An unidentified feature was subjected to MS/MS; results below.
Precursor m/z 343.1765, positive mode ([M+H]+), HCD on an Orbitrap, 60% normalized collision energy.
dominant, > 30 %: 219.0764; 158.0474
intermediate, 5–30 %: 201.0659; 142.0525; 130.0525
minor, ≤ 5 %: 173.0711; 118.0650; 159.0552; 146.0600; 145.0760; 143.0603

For [M+H]+ the neutral molecule weighs 343.1765 - 1.0073 = 342.1692.
Q: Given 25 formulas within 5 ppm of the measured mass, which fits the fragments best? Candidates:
C18H22N4O3 +0.1 ppm, 100%
C9H24FN8O3P -0.2 ppm, 69%
C16H24F2N4S +0.7 ppm, 69%
C10H24ClFN8O2 -0.7 ppm, 66%
With C18H22N4O3, the peak at m/z 158.0474 becomes C9H6N2O+; with C16H24F2N4S it stays unassigned.
Looks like C18H22N4O3 is the answer: fragments fit, +0.1 ppm, RDBE 10.
My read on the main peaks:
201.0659 C11H9N2O2+, loss of C7H14N2O
173.0711 C10H9N2O+, loss of C8H14N2O2
158.0474 C9H6N2O+, loss of C9H17N2O2
142.0525 C9H6N2+, loss of C9H17N2O3
130.0525 C8H6N2+, loss of C10H17N2O3
118.0650 C8H8N+, loss of C10H15N3O3
These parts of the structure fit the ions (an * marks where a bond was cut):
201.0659 *C(=O)c1ccn(-c2ccc(OC)cc2)n1
173.0711 *c1ccn(-c2ccc(OC)cc2)n1
158.0474 *Oc1ccc(-n2ccc(*)n2)cc1
142.0525 *c1ccc(-n2ccc(*)n2)cc1
Everything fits COc1ccc(-n2ccc(C(=O)NC3(C(N)=O)CCCCC3)n2)cc1, a C18H22N4O3 molecule.
Isomers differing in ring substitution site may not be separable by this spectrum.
